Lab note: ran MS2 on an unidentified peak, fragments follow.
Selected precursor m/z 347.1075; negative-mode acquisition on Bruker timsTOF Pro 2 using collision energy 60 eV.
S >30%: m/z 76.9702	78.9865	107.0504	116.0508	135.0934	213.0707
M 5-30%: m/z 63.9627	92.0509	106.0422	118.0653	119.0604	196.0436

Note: [M-H]- assumed; M = 347.1075 + 1.0073 = 348.1148 Da.
Of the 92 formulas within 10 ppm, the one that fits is C17H20N2O4S (+1.1 ppm, RDBE 9).
Product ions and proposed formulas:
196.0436 C9H10NO2S-, loss of C8H9NO2
135.0934 C8H11N2-, loss of C9H8O4S
118.0653 C8H8N-, loss of C9H11NO4S
116.0508 C8H6N-, loss of C9H13NO4S
107.0504 C7H7O-, loss of C10H12N2O3S
106.0422 C7H6O-, loss of C10H13N2O3S
92.0509 C6H6N-, loss of C11H13NO4S
78.9865 CH3O2S-, loss of C16H16N2O2
76.9702 CHO2S-, loss of C16H18N2O2
We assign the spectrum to 2-(3-hydroxyphenyl)-N-[1-(2-methanesulfonamidophenyl)ethyl]acetamide, formula C17H20N2O4S, SMILES CC(NC(=O)Cc1cccc(O)c1)c1ccccc1NS(C)(=O)=O.
